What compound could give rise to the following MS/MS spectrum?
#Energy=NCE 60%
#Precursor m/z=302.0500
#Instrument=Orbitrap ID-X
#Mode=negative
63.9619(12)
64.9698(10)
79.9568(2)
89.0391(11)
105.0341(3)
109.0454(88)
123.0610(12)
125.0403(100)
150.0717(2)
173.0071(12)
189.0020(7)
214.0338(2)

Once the [M-H]- adduct is accounted for, M = 302.0500 + 1.0073 = 303.0573 Da.
For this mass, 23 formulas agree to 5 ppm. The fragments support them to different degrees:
C10H16F3NO2S2 -0.6 ppm, 93%
C12H14FNO5S -1.3 ppm, 100%
C11H12F2N3O3P -3.8 ppm, 91%
Peak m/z 79.9568 is consistent with O3S-, a subformula of C12H14FNO5S but not of C10H16F3NO2S2.
C12H14FNO5S explains the most fragment signal, so it is taken as the formula (-1.3 ppm, 6 rings plus double bonds).
Fragment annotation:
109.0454 C7H6F-, loss of C5H7NO5S
89.0391 C7H5-, loss of C5H8FNO5S
64.9698 HO2S-, loss of C12H12FNO3
63.9619 O2S-, loss of C12H13FNO3
All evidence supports C12H14FNO5S with the connectivity Cc1cc(F)cc(S(=O)(=O)N2CCOCC2C(=O)O)c1.
